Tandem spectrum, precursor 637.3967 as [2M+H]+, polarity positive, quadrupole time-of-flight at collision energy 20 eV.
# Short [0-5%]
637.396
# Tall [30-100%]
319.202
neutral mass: 318.1943
formula: C18H26N2O3
